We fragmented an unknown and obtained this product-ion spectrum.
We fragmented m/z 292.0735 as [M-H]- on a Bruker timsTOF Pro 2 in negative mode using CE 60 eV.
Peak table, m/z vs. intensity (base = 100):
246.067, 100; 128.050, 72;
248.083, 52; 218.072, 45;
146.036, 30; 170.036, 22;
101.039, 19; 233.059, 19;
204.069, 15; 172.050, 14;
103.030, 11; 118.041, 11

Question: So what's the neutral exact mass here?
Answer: 293.0800
Question: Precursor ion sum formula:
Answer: C16H10N3O3-
Question: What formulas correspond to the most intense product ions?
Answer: 248.083 C15H10N3O-, 246.067 C15H8N3O-, 218.072 C14H8N3-, 172.050 C9H6N3O-, 170.036 C9H4N3O-, 146.036 C7H4N3O-, 118.041 C6H4N3-, 101.039 C8H5-
Question: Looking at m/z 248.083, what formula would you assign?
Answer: C15H10N3O-
Question: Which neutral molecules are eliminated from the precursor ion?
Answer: CO2 (carbon dioxide) to 248.083; CH2O2 (formic acid (or H2O + CO)) to 246.067
Question: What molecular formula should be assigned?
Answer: C16H11N3O3
Question: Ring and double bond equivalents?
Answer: 13
Question: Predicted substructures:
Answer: carboxylic acid, benzene ring, pyridine, pyrimidine
Question: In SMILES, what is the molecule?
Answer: c12ccncc1nc(C=Cc1ccc(C(=O)O)cc1)[nH]c2=O
